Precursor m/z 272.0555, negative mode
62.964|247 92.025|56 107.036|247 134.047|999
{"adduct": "[M-H]-", "formula": "C8H12N5O4P", "fragments": "62.964 O2P-", "class": "Organoheterocyclic compounds > Imidazopyrimidines > Purines and purine derivatives", "smiles": "Nc1ncnc2c1ncn2CCOCP(=O)(O)O", "name": "Adefovir", "instrument": "Orbitrap ID-X", "collision_energy": "NCE 60"}
